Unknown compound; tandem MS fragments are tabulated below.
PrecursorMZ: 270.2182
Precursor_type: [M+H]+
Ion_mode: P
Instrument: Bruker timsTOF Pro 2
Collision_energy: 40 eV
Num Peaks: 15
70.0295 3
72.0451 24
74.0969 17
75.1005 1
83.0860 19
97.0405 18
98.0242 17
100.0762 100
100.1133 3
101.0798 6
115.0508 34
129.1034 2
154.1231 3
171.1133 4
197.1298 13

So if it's [M+H]+, the molecule itself is 270.2182 - 1.0073 = 269.2109 Da.
Note: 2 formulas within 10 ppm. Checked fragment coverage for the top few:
C14H27N3O2 +2.2 ppm, 97%
C7H24FN9O +7.9 ppm, 15%
Assigned: C14H27N3O2; ppm error +2.2; rings + double bonds 3.
Identify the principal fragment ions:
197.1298 C10H17N2O2+, loss of diethylamine (C4H11N)
171.1133 C8H15N2O2+, loss of C6H13N
115.0508 C4H7N2O2+, loss of C10H21N
100.0762 C5H10NO+, loss of C9H18N2O
98.0242 C4H4NO2+, loss of C10H24N2
97.0405 C4H5N2O+, loss of C10H23NO
83.0860 C6H11+, loss of C8H17N3O2
74.0969 C4H12N+, loss of C10H16N2O2
72.0451 C3H6NO+, loss of C11H22N2O
Bond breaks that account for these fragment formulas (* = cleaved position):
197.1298 *C(=O)NCCC(=O)NC1CCCCC1
171.1133 *C(=O)CCNC(=O)N(CC)CC
115.0508 *NC(=O)CCNC(*)=O
100.0762 *C(=O)N(CC)CC
With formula C14H27N3O2, the structure that explains the spectrum is CCN(CC)C(=O)NCCC(=O)NC1CCCCC1.
